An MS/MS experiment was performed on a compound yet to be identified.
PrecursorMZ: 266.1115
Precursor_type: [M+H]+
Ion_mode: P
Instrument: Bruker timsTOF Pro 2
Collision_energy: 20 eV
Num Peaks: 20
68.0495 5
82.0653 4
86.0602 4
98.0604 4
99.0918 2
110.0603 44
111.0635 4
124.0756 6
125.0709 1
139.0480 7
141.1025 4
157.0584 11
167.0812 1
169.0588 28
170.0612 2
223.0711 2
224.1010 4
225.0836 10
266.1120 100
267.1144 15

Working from [M+H]+: M = 266.1115 - 1.0073 = 265.1042 Da.
Filtering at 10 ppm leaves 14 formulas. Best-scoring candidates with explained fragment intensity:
C10H14F3N3O2 +1.6 ppm, 90%
C8H11N9O2 +2.5 ppm, 87%
C8H19N5OS2 +4.2 ppm, 87%
Chosen: C10H14F3N3O2. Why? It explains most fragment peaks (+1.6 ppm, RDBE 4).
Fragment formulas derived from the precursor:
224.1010 C8H13F3N3O+, loss of C2H2O
169.0588 C5H8F3N2O+, loss of C5H7NO
157.0584 C4H8F3N2O+, loss of C6H7NO
141.1025 C7H13N2O+, loss of C3H2F3NO
139.0480 C4H6F3N2+, loss of C6H9NO2
124.0756 C7H10NO+, loss of C3H5F3N2O
110.0603 C6H8NO+, loss of C4H7F3N2O
82.0653 C5H8N+, loss of C5H7F3N2O2
68.0495 C4H6N+, loss of C6H9F3N2O2
Candidate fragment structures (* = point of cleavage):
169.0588 *CN(C)C(=O)NCC(F)(F)F
157.0584 *N(C)C(=O)NCC(F)(F)F
141.1025 *N(C)Cc1c(C)noc1C
110.0603 *Cc1c(C)noc1C
The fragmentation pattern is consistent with CN(Cc1c(C)noc1C)C(=O)NCC(F)(F)F, formula C10H14F3N3O2.
